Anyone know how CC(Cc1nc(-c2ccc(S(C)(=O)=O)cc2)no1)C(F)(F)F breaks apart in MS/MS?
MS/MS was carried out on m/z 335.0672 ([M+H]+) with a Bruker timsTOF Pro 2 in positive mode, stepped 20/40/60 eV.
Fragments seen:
85.0674 : 5 / 91.0358 : 67 [C4H5F2+] / 117.0454 : 7 / 118.0524 : 52 [C7H6N2+] / 121.0310 : 6 / 139.0318 : 19 / 139.0377 : 100 / 149.0240 : 10 / 197.0394 : 83 / 335.0663 : 65 [C13H14F3N2O3S+]
